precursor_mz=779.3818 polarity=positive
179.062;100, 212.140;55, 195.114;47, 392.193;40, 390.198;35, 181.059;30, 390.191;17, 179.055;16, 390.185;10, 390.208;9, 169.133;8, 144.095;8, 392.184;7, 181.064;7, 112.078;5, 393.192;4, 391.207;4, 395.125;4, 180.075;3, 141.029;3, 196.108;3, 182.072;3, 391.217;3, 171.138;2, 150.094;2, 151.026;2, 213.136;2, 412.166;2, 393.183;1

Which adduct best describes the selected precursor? [2M+H]+
Molecular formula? C21H28ClN3O2
Elucidated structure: CC1CC1C(NC(=O)N1CCCCC1C1CNC(=O)C1)c1ccc(Cl)cc1
Instrument: Bruker timsTOF Pro 2
CE: stepped 20/40/60 eV
CCS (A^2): 278.5
